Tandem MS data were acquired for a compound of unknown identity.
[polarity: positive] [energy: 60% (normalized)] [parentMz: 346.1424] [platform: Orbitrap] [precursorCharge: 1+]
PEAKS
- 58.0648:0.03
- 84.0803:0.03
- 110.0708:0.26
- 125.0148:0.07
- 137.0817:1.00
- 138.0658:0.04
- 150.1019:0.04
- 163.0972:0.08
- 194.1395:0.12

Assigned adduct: [M+H]+. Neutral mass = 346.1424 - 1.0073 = 345.1351 Da.
My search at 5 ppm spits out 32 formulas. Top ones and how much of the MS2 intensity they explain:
C16H20N5O2P -1.0 ppm, 100%
C17H20ClN5O -1.5 ppm, 100%
C18H15N7O +3.8 ppm, 96%
C13H21FN5O3P -4.3 ppm, 100%
C14H21ClFN5O2 -4.8 ppm, 100%
Coverage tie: C17H20ClN5O and C16H20N5O2P. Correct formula C17H20ClN5O, mass error -1.5 ppm, RDBE 10.
Annotated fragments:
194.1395 C9H16N5+, loss of C8H5ClO
163.0972 C8H11N4+, loss of C9H10ClNO
137.0817 C6H9N4+, loss of C11H12ClNO
125.0148 C7H6Cl+, loss of C10H15N5O; chlorobenzyl
110.0708 C5H8N3+, loss of C12H13ClN2O
Bond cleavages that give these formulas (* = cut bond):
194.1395 *Nc1cc(N2CCN(C)CC2)ncn1
163.0972 *c1cc(N2CCN(*)CC2)ncn1
125.0148 *Cc1ccc(Cl)cc1
Formula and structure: C17H20ClN5O; CN1CCN(c2cc(NC(=O)Cc3ccc(Cl)cc3)ncn2)CC1
